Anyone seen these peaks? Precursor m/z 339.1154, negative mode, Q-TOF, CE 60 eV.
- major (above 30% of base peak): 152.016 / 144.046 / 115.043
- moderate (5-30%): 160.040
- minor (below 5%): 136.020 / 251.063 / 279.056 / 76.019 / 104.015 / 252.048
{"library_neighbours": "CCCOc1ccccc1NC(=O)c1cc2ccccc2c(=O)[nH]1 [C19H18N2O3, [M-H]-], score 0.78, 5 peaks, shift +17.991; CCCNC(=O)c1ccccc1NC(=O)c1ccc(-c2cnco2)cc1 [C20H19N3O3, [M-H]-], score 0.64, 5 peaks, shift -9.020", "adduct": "[M-H]-", "formula": "C19H17FN2O3", "precursor_ion": "C19H16FN2O3-", "fragments": "251.063 C15H8FN2O-, 160.040 C9H6NO2-, 152.016 C7H3FNO2-, 144.046 C9H6NO-, 115.043 C8H5N-", "name": "N-[5-fluoro-2-(propan-2-yloxy)phenyl]-1-oxo-1,2-dihydroisoquinoline-3-carboxamide", "smiles": "CC(C)Oc1ccc(F)cc1NC(=O)c1cc2ccccc2c(=O)[nH]1"}
